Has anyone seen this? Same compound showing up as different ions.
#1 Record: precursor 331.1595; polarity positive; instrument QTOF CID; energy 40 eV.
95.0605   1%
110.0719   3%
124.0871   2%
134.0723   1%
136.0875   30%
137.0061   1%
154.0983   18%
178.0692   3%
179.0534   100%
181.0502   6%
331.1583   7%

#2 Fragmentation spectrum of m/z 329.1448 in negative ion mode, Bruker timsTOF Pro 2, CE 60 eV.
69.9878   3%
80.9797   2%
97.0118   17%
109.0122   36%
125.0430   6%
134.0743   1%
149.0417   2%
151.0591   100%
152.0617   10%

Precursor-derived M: 330.1522 from 331.1595 as [M+H]+; 330.1521 from 329.1448 as [M-H]-.
Formula: C17H22N4OS
Fragments: from the [M+H]+ precursor, 179.0534 C10H11OS+, 178.0692 C10H12NS+, 136.0875 C7H10N3+
Smiles: Cc1nnc2n1CC(NC(=O)c1cc3c(s1)CCC(C)C3)CC2
